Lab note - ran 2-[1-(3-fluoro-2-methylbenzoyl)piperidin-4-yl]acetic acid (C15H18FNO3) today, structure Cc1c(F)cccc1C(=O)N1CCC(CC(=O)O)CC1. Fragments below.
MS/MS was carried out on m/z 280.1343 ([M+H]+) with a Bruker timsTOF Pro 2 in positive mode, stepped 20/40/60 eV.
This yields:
  137.040:100
  109.045:64
  280.135:48
  83.029:13
  81.070:2
CCS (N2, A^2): 162.9
